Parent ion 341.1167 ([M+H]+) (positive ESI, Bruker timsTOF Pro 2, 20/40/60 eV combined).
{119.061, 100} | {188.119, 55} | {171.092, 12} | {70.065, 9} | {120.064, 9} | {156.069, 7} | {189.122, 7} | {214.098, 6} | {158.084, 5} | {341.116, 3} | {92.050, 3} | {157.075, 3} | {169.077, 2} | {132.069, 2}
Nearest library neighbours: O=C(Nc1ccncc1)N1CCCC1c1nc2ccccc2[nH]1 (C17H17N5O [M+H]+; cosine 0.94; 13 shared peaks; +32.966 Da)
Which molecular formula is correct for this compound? C18H17ClN4O
Precursor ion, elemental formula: C18H18ClN4O+
Annotate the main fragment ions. 188.119 C11H14N3+, 171.092 C11H11N2+, 156.069 C10H8N2+, 119.061 C7H7N2+, 70.065 C4H8N+
From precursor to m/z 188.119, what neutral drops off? C7H4ClNO
Structural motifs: urea; benzene ring; pyrrolidine; imidazole; aryl chloride
Structural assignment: O=C(Nc1ccc(Cl)cc1)N1CCCC1c1nc2ccccc2[nH]1
